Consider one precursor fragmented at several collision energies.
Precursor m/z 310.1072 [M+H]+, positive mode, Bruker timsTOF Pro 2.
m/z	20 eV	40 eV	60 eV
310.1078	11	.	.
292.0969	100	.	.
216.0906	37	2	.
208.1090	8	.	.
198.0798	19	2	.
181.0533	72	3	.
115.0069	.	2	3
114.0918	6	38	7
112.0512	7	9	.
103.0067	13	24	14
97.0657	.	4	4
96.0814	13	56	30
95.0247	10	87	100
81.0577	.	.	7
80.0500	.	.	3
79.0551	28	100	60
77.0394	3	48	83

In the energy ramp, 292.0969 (C13H15ClN5O+) starts as the base peak and 95.0247 (C4H3N2O+) ends as it.
For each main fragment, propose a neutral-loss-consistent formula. 292.0969 C13H15ClN5O+, 216.0906 C9H15ClN3O+, 198.0798 C9H13ClN3+, 181.0533 C9H10ClN2+, 114.0918 C6H12NO+, 103.0067 C3H4ClN2+, 96.0814 C6H10N+, 95.0247 C4H3N2O+. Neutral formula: C13H16ClN5O2. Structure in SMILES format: O=C(NC1CC(Cn2cc(Cl)cn2)CC1O)c1cn[nH]c1.
